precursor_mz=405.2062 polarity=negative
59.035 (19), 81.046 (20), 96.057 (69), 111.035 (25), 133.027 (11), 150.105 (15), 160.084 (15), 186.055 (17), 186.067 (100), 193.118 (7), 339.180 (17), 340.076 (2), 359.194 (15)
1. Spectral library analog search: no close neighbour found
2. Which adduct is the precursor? [M+HCOO]-
3. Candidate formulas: C18H25FN6O (+1.7 ppm), C13H28N8O2S (+6.7 ppm), C19H30F2O4 (-8.9 ppm), C17H33ClN4S (-9.6 ppm), C10H26F2N8O4 (+9.7 ppm); 38 CHNOPSFCl formulas within 10 ppm
4. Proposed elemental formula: C18H25FN6O
5. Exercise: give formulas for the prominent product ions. 186.067 C10H8N3O-; 111.035 C5H4FN2-; 96.057 C4H6N3-
6. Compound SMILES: CC(C)Cn1ccnc1CNC(=O)NC1CCN(c2ncccc2F)C1
7. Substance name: 1-[1-(3-fluoropyridin-2-yl)pyrrolidin-3-yl]-3-{[1-(2-methylpropyl)-1H-imidazol-2-yl]methyl}urea
8. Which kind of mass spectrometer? Bruker timsTOF Pro 2
9. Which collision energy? 40 eV
10. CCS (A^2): 209.0
